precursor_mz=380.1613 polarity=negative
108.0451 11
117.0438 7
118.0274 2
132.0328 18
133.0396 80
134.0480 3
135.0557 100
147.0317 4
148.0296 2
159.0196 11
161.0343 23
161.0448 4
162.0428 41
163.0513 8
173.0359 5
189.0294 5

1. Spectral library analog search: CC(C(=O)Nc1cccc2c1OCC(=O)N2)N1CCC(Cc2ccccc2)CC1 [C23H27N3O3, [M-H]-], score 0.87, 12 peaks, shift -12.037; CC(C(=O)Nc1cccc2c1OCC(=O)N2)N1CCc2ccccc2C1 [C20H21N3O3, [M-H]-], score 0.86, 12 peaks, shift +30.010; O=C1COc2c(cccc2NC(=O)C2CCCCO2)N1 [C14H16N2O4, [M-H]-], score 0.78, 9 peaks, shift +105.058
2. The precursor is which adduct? [M-H]-
3. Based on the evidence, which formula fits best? C21H23N3O4
4. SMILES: O=C1COc2c(cccc2NC(=O)C(c2ccccc2)N2CCC(O)CC2)N1
5. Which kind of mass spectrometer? Bruker timsTOF Pro 2
6. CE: 60 eV
7. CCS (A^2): 200.4
